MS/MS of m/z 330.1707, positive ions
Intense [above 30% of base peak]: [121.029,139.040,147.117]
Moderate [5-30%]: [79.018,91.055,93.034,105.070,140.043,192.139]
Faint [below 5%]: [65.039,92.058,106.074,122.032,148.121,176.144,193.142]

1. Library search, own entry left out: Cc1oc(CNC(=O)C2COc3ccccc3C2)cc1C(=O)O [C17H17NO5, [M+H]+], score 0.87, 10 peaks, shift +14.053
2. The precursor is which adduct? [M+H]+
3. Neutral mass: 329.1627
4. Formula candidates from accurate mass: C19H23NO4 (+2.2 ppm), C17H25F2NOS (+2.8 ppm), C14H24ClN5O2 (+4.8 ppm), C12H28FN3O2S2 (+8.3 ppm); 35 CHNOPSFCl formulas within 10 ppm
5. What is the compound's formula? C19H23NO4
6. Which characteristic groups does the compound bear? carboxylic acid, amide, benzene ring, furan
7. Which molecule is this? 2-methyl-5-[(3-methyl-2-phenylpentanamido)methyl]furan-3-carboxylic acid
8. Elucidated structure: CCC(C)C(C(=O)NCc1cc(C(=O)O)c(C)o1)c1ccccc1
9. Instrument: Bruker timsTOF Pro 2
10. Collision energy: 20/40/60 eV combined
11. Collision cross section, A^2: 183.2
